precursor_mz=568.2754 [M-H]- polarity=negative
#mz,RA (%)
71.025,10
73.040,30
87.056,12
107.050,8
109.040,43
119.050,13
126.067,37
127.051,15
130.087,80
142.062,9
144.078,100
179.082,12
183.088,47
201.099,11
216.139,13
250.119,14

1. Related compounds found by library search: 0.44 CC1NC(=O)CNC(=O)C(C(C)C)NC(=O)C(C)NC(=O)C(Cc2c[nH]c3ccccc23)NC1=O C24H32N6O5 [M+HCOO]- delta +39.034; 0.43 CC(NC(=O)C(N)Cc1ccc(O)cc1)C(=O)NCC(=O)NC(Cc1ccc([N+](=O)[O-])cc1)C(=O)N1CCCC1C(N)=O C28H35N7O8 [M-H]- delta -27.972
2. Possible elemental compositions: C21H43N7O9S (-2.8 ppm), C25H49ClF4NO2PS (-3.4 ppm), C29H39N5O7 (-4.0 ppm), C19H43ClF3N9O3S (-4.1 ppm); 155 CHNOPSFCl formulas within 5 ppm
3. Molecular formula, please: C29H39N5O7
4. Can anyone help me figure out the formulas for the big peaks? 250.119 C12H16N3O3-; 183.088 C7H11N4O2-; 144.078 C5H10N3O2-; 130.087 C6H12NO2-; 127.051 C5H7N2O2-; 126.067 C5H8N3O-; 109.040 C5H5N2O-; 73.040 C2H5N2O-
5. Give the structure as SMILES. CC(C)CC(NC(=O)C(Cc1ccccc1)NC(=O)CNC(=O)C(C)NC(=O)C(N)Cc1ccc(O)cc1)C(=O)O
6. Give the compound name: DADLE
7. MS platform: Orbitrap ID-X
8. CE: 60% (normalized)
